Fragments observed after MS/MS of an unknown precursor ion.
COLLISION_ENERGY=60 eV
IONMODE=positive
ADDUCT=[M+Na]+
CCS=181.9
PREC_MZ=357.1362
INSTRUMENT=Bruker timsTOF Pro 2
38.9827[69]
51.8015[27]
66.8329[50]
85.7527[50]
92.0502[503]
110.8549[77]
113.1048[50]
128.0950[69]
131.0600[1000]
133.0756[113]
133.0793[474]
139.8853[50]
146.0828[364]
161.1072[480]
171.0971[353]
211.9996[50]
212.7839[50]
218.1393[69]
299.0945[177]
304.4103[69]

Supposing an [M+Na]+ ion, M works out to 357.1362 - 22.9892 = 334.1470 Da.
Neutral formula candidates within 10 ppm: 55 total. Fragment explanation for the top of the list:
C14H16F2N8 +1.1 ppm, 74%
C16H22N4O2S +1.9 ppm, 90%
C11H17F3N8O -2.3 ppm, 77%
C18H23ClN2O2 +6.5 ppm, 77%
C9H19FN10OS +6.5 ppm, 84%
The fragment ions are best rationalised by C16H22N4O2S (delta +1.9 ppm, RDBE 8).
Working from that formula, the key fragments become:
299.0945 C13H16N4NaOS+, loss of C3H6O
161.1072 C10H13N2+, loss of C6H9N2NaO2S
146.0828 C9H10N2+, loss of C7H12N2NaO2S
131.0600 C8H7N2+, loss of C8H15N2NaO2S
92.0502 C6H6N+, loss of C10H16N3NaO2S
Substructure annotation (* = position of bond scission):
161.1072 *N1CCN(CC)c2ccccc21
146.0828 *CN1CCN(*)c2ccccc21
131.0600 *N1CCN(*)c2ccccc21
So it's S(=O)(=O)(c1c(C)nn(C)c1C)N1CCN(CC)c2ccccc21, which fits C16H22N4O2S.
